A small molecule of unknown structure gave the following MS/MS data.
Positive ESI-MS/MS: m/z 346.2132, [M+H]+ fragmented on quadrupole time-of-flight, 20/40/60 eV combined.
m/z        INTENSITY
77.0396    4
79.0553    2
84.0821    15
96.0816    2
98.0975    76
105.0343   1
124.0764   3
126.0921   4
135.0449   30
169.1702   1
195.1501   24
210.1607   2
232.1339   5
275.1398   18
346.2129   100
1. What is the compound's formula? C19H27N3O3
2. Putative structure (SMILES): O=C(NCc1cccc2c1OCO2)N1CCC(CN2CCCC2)CC1
